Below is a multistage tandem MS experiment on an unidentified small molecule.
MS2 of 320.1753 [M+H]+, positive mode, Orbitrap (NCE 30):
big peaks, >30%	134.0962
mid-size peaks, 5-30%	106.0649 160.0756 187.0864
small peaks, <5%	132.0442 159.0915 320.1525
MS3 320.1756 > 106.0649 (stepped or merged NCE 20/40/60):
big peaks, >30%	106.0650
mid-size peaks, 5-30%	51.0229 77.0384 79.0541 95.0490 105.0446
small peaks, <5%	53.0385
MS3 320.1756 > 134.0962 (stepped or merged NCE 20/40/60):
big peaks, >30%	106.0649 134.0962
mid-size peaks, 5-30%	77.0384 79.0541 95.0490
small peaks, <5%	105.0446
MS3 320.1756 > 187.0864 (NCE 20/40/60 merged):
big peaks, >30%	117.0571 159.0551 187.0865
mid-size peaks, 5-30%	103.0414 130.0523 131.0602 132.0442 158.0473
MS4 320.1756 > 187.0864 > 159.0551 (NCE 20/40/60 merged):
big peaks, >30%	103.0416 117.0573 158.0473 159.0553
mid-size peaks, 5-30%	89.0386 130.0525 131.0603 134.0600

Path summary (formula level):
C20H22N3O+ -(C13H14N2O)-> C7H8N+
C20H22N3O+ -(C11H10N2O)-> C9H12N+
C20H22N3O+ -(C9H11N)-> C11H11N2O+ -(C2H4)-> C9H7N2O+
FORMULA	C20H21N3O
SMILES	N(C(=O)N1CCCc2ccccc21)c1cn(CC)c2ccccc12
